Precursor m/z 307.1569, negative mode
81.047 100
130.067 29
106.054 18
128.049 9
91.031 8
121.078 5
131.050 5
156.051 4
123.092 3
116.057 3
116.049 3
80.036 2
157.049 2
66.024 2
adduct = [M-H]-
formula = C18H20N4O
smiles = Cn1cc(C2CCCN2C(=O)Cc2c[nH]c3ccccc23)cn1
instrument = Bruker timsTOF Pro 2
collision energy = 60 eV
ccs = 170.8
